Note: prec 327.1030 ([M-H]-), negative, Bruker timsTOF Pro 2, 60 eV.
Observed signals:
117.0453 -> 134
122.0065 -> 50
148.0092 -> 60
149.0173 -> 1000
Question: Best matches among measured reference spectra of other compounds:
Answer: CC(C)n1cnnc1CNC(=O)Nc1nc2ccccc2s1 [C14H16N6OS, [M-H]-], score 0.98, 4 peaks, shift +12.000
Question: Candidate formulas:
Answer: C7H17F5N6OS (-0.6 ppm), C15H16N6OS (-1.1 ppm), C12H14F6N4 (-6.1 ppm); 66 CHNOPSFCl formulas within 10 ppm
Question: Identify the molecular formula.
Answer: C15H16N6OS
Question: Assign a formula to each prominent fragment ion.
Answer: 149.0173 C7H5N2S-, 148.0092 C7H4N2S-, 117.0453 C7H5N2-
Question: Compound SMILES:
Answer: O=C(NCc1nnc2n1CCCC2)Nc1nc2ccccc2s1
